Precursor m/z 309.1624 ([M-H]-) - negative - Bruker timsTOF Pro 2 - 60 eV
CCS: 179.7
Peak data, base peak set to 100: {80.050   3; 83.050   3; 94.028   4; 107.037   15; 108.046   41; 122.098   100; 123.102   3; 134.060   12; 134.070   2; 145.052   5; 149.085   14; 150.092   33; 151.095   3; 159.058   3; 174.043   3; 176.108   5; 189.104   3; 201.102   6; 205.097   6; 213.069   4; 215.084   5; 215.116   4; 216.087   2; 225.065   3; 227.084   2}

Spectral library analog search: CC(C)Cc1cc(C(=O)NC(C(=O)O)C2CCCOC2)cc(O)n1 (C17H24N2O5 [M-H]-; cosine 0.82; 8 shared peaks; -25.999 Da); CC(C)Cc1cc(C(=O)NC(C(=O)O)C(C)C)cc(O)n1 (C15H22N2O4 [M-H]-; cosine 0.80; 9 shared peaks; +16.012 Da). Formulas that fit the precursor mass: C16H23FN2O3 (+1.3 ppm), C13H24F2N2O4 (-2.4 ppm), C14H23ClN6 (+7.8 ppm); 26 CHNOPSFCl formulas within 10 ppm. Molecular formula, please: C16H23FN2O3. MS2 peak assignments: 205.097 C11H13N2O2-; 201.102 C12H13N2O-; 150.092 C9H12NO-; 149.085 C9H11NO-; 134.060 C8H8NO-; 122.098 C8H12N-; 108.046 C6H6NO-; 107.037 C6H5NO-. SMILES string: CC(C)Cc1cc(C(=O)N2CCCC(F)(CO)C2)cc(O)n1.
